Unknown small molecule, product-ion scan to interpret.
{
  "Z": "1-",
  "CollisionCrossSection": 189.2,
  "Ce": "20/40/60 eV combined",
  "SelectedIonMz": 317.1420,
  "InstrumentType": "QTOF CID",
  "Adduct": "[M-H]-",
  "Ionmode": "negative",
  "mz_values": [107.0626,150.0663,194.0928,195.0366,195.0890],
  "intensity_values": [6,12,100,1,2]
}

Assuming [M-H]-, subtracting the adduct gives 317.1420 + 1.0073 = 318.1493 Da for the neutral.
At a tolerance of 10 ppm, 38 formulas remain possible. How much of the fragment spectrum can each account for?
C16H19FN4O2 +0.2 ppm, 99%
C11H20ClFN8 +2.9 ppm, 100%
C9H16F2N10O +5.1 ppm, 100%
Tie-break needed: C16H19FN4O2 = C11H20ClFN8 on fragment coverage. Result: C16H19FN4O2 (+0.2 ppm, RDBE 9).
MS2 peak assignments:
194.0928 C9H12N3O2-, loss of C7H6FN
150.0663 C7H8N3O-, loss of C9H10FNO
Proposed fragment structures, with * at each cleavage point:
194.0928 *NC(=O)c1n[nH]c2c1CC(C)OC2C
It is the C16H19FN4O2 compound drawn as CC1Cc2c(C(=O)NCCc3ncccc3F)n[nH]c2C(C)O1.
